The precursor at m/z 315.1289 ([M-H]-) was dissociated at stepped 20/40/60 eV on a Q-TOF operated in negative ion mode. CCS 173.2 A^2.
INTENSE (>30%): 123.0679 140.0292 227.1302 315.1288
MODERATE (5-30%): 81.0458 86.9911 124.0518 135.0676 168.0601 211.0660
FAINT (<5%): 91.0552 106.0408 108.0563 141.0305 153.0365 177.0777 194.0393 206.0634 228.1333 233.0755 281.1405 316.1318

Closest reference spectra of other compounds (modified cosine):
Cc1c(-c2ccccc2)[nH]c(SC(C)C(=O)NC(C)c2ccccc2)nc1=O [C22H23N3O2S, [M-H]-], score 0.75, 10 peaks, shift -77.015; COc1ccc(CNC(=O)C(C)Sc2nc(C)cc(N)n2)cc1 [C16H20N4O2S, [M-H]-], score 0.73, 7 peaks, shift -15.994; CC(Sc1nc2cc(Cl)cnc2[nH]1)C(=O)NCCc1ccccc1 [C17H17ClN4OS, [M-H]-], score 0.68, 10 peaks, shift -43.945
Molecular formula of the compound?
C16H20N4OS
Interpreted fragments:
211.0660 C8H11N4OS-; 140.0292 C5H6N3S-; 86.9911 C3H3OS-
Count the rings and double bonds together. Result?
9
Please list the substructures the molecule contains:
amide, thioether, benzene ring, pyrimidine
Structure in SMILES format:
c1(N)cc(C)nc(SC(C)C(=O)NCCc2ccccc2)n1
